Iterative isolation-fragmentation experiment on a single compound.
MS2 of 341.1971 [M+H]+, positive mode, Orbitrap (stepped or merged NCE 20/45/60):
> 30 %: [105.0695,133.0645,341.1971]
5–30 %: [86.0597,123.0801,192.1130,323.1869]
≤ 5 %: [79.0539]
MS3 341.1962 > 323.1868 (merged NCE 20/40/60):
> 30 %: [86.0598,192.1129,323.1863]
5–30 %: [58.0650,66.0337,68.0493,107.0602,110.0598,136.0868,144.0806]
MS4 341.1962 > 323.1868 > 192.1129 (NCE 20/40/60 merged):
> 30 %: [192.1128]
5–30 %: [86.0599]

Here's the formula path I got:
C19H25N4O2+ -(H2O)-> C19H23N4O+ -(C9H9N)-> C10H14N3O+
State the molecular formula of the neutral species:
C19H24N4O2
Write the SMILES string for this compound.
Cc1ccc(C)c(C(=O)NCc2nc(C)cc(N3CCOCC3)n2)c1
